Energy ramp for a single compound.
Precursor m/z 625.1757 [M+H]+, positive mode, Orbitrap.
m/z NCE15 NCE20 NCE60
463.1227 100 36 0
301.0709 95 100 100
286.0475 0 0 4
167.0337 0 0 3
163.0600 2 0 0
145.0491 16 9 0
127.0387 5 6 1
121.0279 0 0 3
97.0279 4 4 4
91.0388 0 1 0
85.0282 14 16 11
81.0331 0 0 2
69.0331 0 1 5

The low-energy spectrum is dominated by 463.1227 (C22H23O11+), the high-energy spectrum by 301.0709 (C16H13O6+).
- Provide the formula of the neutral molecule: C28H32O16
- Which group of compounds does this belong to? Phenylpropanoids and polyketides > Flavonoids > Flavonoid glycosides
- Natural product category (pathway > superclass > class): Shikimates and Phenylpropanoids > Flavonoids
- In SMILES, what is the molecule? COc1cc(O)c2c(=O)c(OC3OC(CO)C(O)C(O)C3O)c(-c3ccc(OC4OC(CO)C(O)C(O)C4O)cc3)oc2c1
- Library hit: Complanatuside
- Taxonomic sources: Astragalus complanatus, Anthyllis onobrychoides
